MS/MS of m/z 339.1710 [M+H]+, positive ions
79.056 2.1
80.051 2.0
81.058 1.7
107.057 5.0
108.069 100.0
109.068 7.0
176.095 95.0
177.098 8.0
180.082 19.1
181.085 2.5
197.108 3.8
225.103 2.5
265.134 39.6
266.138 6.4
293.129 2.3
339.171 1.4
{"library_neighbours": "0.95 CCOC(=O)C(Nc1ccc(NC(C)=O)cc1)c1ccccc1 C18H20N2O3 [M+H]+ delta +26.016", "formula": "C20H22N2O3", "smiles": "CCOC(=O)C(Nc1ccc(NC(=O)C2CC2)cc1)c1ccccc1", "instrument": "Bruker timsTOF Pro 2", "collision_energy": "20/40/60 eV combined", "ccs": "190.8"}
